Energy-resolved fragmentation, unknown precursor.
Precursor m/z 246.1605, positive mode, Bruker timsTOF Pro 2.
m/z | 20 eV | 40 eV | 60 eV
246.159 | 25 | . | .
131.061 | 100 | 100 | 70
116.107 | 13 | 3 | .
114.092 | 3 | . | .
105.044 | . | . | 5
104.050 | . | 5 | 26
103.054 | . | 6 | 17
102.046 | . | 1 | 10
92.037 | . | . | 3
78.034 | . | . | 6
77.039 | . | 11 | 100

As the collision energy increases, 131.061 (C8H7N2+) gives way to 77.039 (C6H5+) as the dominant ion.
1. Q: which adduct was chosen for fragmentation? [M+H]+
2. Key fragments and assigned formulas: 131.061 C8H7N2+; 116.107 C6H14NO+; 77.039 C6H5+
3. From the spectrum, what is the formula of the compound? C14H19N3O
4. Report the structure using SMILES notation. O1CCC(C)N(Cc2ccc3cn[nH]c3c2)CC1
